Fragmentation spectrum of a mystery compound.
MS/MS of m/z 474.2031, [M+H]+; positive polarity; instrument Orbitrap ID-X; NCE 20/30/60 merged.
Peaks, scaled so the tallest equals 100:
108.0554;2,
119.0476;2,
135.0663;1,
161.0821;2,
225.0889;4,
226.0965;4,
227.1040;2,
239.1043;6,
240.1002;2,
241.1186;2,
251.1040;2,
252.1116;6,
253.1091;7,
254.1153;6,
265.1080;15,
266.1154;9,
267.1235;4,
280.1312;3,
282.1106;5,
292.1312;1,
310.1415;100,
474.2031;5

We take [M+H]+, so the intact neutral weighs 474.2031 - 1.0073 = 473.1958 Da.
Taking C20H27N9O3S from the 106 candidates at 5 ppm (+0.1 ppm error, RDBE 12).
Key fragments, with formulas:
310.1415 C15H16N7O+, loss of C5H12N2O2S
282.1106 C13H12N7O+, loss of C7H16N2O2S
266.1154 C13H12N7+, loss of C7H16N2O3S
254.1153 C12H12N7+, loss of C8H16N2O3S
253.1091 C14H13N4O+, loss of C6H15N5O2S
Fragments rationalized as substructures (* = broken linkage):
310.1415 *Cc1cn2cc(-c3cnc(N)nc3)nc(N3CCOCC3)c2n1
All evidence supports C20H27N9O3S with the connectivity C1CN(Cc2cn3cc(-c4cnc(N)nc4)nc(N4CCOCC4)c3n2)CCN1S(C)(=O)=O.
